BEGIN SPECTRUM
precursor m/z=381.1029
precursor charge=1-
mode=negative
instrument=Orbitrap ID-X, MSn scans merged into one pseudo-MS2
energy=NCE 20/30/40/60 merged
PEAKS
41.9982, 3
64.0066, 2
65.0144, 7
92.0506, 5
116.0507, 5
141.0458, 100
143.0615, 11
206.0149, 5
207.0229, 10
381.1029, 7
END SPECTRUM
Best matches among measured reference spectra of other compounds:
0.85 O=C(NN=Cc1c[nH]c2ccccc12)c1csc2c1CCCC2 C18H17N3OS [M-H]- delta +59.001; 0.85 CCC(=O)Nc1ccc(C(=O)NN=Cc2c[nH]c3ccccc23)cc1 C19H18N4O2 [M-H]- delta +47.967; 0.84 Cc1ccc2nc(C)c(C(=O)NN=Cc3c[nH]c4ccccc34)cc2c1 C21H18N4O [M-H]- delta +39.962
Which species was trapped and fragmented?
[M-H]-
Molecular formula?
C19H18N4O3S
Signature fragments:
41.9982 = cyanate
Which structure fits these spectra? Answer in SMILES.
NC(=O)C1CCN(S(=O)(=O)c2cnn(-c3ccccc3)c2)c2ccccc21
